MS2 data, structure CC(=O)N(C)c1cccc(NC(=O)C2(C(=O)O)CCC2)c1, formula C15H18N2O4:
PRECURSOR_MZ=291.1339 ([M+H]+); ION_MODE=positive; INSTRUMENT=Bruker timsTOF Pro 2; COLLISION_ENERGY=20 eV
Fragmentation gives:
mz_array = { 99.045, 165.103, 203.082, 205.135, 229.134, 231.114, 247.145, 291.135 };
intensity_array = { 3, 100, 44, 3, 15, 48, 83, 42 };
CCS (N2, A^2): 176.2
